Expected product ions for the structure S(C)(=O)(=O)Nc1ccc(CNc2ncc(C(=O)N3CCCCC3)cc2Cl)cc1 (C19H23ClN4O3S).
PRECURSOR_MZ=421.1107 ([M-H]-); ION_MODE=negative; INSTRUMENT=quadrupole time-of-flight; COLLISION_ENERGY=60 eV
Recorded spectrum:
90.023 7 (C5H2N2-)
118.017 9
202.099 100 (C11H12N3O-)
238.076 29 (C11H13ClN3O-)
CCS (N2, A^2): 203.3
